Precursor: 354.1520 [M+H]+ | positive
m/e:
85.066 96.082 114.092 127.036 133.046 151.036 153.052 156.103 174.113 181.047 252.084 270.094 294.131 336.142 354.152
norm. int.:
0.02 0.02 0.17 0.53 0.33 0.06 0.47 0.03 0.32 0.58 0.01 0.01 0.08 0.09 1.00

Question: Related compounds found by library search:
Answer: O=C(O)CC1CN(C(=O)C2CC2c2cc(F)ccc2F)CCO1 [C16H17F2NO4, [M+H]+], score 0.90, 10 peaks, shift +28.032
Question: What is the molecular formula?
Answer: C18H21F2NO4
Question: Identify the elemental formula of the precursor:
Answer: C18H22F2NO4+
Question: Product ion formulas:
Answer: 336.142 C18H20F2NO3+; 294.131 C16H18F2NO2+; 181.047 C10H7F2O+; 174.113 C8H16NO3+; 153.052 C9H7F2+; 151.036 C9H5F2+; 127.036 C7H5F2+; 114.092 C6H12NO+
Question: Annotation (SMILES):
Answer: O=C(O)CCN(CC1CCCO1)C(=O)C1CC1c1c(F)cccc1F
Question: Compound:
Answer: 3-{1-[2-(2,6-difluorophenyl)cyclopropyl]-N-[(oxolan-2-yl)methyl]formamido}propanoic acid
Question: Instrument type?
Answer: Bruker timsTOF Pro 2
Question: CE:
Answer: stepped 20/40/60 eV
Question: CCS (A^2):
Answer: 180.0
